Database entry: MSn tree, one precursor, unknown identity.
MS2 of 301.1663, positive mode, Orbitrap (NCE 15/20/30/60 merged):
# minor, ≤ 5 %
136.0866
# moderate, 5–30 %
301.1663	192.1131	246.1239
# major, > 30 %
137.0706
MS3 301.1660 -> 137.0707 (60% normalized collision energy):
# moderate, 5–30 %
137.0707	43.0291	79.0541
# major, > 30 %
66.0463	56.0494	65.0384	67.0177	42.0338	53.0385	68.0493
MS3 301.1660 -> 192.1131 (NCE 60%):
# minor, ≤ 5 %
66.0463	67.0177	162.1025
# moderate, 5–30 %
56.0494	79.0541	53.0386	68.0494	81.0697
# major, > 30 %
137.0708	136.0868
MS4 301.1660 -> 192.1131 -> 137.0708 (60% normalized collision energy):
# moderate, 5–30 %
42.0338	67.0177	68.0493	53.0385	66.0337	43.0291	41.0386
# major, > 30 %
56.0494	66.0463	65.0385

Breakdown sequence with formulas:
C16H21N4O2+ -(C9H12N2O)-> C7H9N2O+
C16H21N4O2+ -(C6H7NO)-> C10H14N3O+ -(C3H5N)-> C7H9N2O+
Precursor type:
[M+H]+
Which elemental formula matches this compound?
C16H20N4O2
Report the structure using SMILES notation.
Cc1cc(OC2CN(C(=O)c3c(C)nn(C)c3C)C2)ccn1
Putative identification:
2-methyl-4-{[1-(1,3,5-trimethyl-1H-pyrazole-4-carbonyl)azetidin-3-yl]oxy}pyridine
